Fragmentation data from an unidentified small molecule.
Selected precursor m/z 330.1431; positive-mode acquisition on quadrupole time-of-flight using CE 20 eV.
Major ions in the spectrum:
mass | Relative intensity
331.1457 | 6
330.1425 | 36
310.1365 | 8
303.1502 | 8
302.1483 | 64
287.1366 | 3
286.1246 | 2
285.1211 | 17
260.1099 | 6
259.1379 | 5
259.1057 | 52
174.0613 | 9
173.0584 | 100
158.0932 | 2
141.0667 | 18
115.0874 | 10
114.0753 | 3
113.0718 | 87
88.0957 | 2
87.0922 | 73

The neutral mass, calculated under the [M+H]+ assumption, is 330.1431 - 1.0073 = 329.1358 Da.
Of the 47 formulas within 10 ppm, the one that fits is C15H18F3N3O2 (+2.2 ppm, RDBE 7).
Fragment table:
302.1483 C14H19F3N3O+, loss of carbon monoxide (CO)
259.1057 C12H14F3N2O+, loss of C3H5NO
173.0584 C9H8F3+, loss of C6H11N3O2
113.0718 C5H9N2O+, loss of C10H10F3NO
87.0922 C4H11N2+, loss of C11H8F3NO2
Annotation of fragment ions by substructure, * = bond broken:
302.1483 *NCCN(C(=O)NCc1ccc(C(F)(F)F)cc1C)C(*)C
173.0584 *Cc1ccc(C(F)(F)F)cc1C
113.0718 *N1CCNC(=O)C1C
So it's Cc1cc(C(F)(F)F)ccc1CNC(=O)N1CCNC(=O)C1C, which fits C15H18F3N3O2.
